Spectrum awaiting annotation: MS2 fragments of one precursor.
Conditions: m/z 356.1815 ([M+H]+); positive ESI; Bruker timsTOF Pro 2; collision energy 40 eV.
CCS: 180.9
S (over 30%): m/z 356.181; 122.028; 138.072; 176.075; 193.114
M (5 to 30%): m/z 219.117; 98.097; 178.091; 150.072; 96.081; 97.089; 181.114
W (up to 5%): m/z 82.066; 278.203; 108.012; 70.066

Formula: C17H26FN3O2S
Smiles: CS(=O)(=O)N1CCCC(CN2CCN(c3ccccc3F)CC2)C1
